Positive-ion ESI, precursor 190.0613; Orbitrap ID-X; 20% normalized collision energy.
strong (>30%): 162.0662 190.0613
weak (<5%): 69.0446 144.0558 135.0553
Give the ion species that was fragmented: [M+H]+. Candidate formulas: C9H7N3O2 (+1.0 ppm), C4H10F3N3S (-3.9 ppm), C6H11ClF3N (+4.3 ppm). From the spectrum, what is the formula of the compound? C9H7N3O2. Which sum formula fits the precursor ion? C9H8N3O2+. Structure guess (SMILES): O=C(O)c1cccc(-n2cccn2)n1.
